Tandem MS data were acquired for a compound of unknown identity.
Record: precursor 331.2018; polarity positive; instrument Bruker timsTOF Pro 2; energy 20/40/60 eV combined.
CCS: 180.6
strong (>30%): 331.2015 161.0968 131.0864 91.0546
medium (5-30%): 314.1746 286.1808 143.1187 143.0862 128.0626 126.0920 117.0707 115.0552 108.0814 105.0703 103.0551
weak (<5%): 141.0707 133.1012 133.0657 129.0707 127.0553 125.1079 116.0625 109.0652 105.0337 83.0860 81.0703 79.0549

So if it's [M+H]+, the molecule itself is 331.2018 - 1.0073 = 330.1945 Da.
Exam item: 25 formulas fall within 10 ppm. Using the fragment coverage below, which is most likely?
C19H26N2O3 +0.5 ppm, 100%
C13H27N6O2P +3.7 ppm, 91%
C12H23FN8O2 +5.2 ppm, 91%
C17H25F3N2O +8.0 ppm, 88%
C15H22N8O +8.7 ppm, 98%
Explained-intensity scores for C19H26N2O3 and C15H22N8O are indistinguishable; the molecular formula is C19H26N2O3 (+0.5 ppm, RDBE 8).
Reading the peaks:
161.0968 C11H13O+, loss of C8H14N2O2
143.0862 C11H11+, loss of C8H16N2O3
131.0864 C10H11+, loss of C9H16N2O3
126.0920 C7H12NO+, loss of C12H15NO2
91.0546 C7H7+, loss of C12H20N2O3
Matched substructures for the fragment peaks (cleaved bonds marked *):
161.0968 *C1(c2ccccc2)CCOCC1
126.0920 *C1CCC(C(N)=O)CC1
Annotation: NC(=O)C1CCC(NC(=O)C2(c3ccccc3)CCOCC2)CC1, C19H26N2O3
